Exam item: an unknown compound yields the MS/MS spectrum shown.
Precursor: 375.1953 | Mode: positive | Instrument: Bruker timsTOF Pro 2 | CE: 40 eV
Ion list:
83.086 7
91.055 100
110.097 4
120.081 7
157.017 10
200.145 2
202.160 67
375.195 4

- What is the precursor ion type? [M+H]+
- Neutral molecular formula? C20H27ClN4O
- Output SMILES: Cc1c(Cl)c(C(=O)NC2CCN(Cc3ccccc3)CC2(C)C)nn1C
